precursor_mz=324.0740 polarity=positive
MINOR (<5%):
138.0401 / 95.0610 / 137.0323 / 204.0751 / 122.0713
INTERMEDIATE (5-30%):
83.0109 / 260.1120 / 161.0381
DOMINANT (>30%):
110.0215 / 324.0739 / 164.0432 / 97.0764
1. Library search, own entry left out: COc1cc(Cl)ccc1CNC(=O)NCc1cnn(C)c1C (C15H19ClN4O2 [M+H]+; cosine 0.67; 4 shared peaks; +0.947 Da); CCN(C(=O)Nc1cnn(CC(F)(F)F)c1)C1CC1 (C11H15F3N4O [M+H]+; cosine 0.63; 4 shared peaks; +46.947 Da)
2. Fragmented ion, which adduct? [M+H]+
3. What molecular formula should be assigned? C10H12F3N5O2S
4. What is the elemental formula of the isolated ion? C10H13F3N5O2S+
5. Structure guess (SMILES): Cc1cnn(C)c1S(=O)(=O)Nc1cnn(CC(F)(F)F)c1
6. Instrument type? Bruker timsTOF Pro 2
7. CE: 20/40/60 eV combined
8. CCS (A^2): 162.7
